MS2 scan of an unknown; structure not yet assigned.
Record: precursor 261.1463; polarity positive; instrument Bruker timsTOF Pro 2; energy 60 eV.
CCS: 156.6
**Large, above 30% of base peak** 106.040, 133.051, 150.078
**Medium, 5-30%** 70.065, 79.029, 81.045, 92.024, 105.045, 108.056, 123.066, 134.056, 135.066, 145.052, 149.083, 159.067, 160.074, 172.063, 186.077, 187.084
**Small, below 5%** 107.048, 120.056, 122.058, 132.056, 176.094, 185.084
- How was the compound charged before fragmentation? [M+H]+
- Formula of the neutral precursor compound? C12H16N6O
- Propose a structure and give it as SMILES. c1nc(NC2CC(NC(C)=O)C2)c2ncn(C)c2n1
- Record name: N-[(1s,3s)-3-[(9-methyl-9H-purin-6-yl)amino]cyclobutyl]acetamide
